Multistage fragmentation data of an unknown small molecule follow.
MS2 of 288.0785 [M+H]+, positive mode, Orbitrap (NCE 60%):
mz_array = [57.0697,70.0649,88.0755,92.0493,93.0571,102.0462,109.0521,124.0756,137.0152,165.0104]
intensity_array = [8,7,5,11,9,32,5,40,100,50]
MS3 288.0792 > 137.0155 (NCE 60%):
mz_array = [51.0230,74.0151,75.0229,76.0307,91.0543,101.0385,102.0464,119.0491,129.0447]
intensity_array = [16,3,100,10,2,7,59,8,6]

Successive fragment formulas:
C16H15ClNO2+ -(C8H9NO2)-> C8H6Cl+
Determine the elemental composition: C16H14ClNO2
What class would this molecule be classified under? Cinnamic acid amides
SMILES: COc1cccc(NC(=O)C=Cc2ccc(Cl)cc2)c1
